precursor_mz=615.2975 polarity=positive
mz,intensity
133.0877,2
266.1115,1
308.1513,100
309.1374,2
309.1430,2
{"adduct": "[2M+H]+", "formula": "C14H18FN5O2", "precursor_ion": "C28H37F2N10O4+", "fragments": "308.1513 C14H19FN5O2+", "smiles": "CCOCC(=O)Nc1ccc(-c2nnnn2C(C)C)c(F)c1", "instrument": "Bruker timsTOF Pro 2", "collision_energy": "20 eV", "ccs": "248.0"}
